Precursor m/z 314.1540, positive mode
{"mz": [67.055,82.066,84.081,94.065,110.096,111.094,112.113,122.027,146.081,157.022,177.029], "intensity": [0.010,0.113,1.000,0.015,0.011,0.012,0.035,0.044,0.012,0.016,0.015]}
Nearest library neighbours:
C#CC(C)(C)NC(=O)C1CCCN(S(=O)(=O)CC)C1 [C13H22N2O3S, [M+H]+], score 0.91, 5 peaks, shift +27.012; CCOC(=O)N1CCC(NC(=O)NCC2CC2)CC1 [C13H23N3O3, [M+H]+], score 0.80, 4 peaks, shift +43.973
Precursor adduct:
[M+H]+
How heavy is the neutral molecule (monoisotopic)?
313.1460
Possible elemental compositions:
C14H23N3O3S (+2.3 ppm), C10H23N3O8 (-5.7 ppm), C16H21F2NO3 (-7.1 ppm), C11H25Cl2N5O (+9.9 ppm); 33 CHNOPSFCl formulas within 10 ppm
Elemental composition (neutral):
C14H23N3O3S
What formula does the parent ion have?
C14H24N3O3S+
MS2 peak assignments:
122.027 C3H8NO2S+, 112.113 C7H14N+, 84.081 C5H10N+, 82.066 C5H8N+
Which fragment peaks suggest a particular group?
84.081 = tetrahydropyridinium (piperidine type)
Q: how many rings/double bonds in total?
5
What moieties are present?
amide; nitrile; sulfonamide; piperidine
Top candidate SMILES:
C1C(C(=O)NCC2(C#N)CCC2)CCCN1S(=O)(=O)CC
Name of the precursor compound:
N-[(1-cyanocyclobutyl)methyl]-1-(ethanesulfonyl)piperidine-3-carboxamide
Which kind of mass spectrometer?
Bruker timsTOF Pro 2
Collision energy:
60 eV
Collision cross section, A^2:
169.8
